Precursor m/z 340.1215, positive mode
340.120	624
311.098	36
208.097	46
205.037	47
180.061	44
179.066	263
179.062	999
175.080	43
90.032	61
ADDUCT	[M+Na]+
CANDIDATE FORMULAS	C10H23NO10 (+0.3 ppm), C10H14F3N9 (-0.5 ppm), C15H19N5OS (+3.9 ppm), C12H23N5OS2 (-6.7 ppm); 39 CHNOPSFCl formulas within 10 ppm
FORMULA	C15H19N5OS
PRECURSOR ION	C15H19N5NaOS+
SMILES	Cc1cnc(C(C)CNC(=O)Nc2cnc(C3CC3)nc2)s1
INSTRUMENT	Bruker timsTOF Pro 2
COLLISION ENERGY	20 eV
CCS	190.3
